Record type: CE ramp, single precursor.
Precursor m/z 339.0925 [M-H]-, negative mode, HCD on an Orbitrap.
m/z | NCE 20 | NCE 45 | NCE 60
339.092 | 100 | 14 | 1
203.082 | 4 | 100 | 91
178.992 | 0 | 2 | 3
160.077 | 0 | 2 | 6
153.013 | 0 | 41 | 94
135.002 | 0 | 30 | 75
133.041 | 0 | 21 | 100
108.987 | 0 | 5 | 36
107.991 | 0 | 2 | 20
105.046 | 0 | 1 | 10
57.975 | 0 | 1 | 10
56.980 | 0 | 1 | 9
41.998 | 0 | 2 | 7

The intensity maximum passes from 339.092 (C17H15N4O2S-) at low energy to 133.041 (C7H5N2O-) at high energy.
Which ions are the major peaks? 203.082 C11H11N2O2-; 135.002 C6H3N2S-; 133.041 C7H5N2O-; 105.046 C6H5N2-
What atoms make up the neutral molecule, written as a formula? C17H16N4O2S
Identify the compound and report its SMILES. CCCC(=O)Nc1ccc(NC(=O)c2ccc3nsnc3c2)cc1
